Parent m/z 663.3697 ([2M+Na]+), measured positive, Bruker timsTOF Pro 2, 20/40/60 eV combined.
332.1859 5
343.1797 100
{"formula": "C18H25FN2O2", "fragments": "343.1797 C18H25FN2NaO2+"}
